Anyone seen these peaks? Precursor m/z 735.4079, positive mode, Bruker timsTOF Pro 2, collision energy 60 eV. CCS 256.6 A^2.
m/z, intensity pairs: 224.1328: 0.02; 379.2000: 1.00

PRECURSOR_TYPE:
[2M+Na]+
So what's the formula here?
C21H28N2O3
